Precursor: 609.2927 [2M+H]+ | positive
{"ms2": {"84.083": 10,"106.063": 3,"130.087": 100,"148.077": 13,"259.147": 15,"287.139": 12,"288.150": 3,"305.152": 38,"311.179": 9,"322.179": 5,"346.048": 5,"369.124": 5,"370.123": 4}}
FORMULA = C16H20N2O4
FRAGMENTS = 287.139 C16H19N2O3+, 148.077 C9H10NO+, 130.087 C6H12NO2+
GROUPS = carboxylic acid, amide, benzene ring
SMILES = CC(=O)Nc1ccc(CC(=O)N(C2CC2)C(C)C(=O)O)cc1
NAME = 2-[N-cyclopropyl-2-(4-acetamidophenyl)acetamido]propanoic acid
INSTRUMENT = Bruker timsTOF Pro 2
COLLISION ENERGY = 40 eV
CCS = 234.5
